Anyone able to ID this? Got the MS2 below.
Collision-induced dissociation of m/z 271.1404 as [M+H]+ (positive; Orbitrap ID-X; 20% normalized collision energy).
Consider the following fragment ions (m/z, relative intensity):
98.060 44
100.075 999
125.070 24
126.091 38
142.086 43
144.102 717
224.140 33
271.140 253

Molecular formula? C11H18N4O4
Structure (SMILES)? Cc1ncc([N+](=O)[O-])n1CC(O)CN1CCOCC1
What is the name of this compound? Morinidazole (R enantiomer)
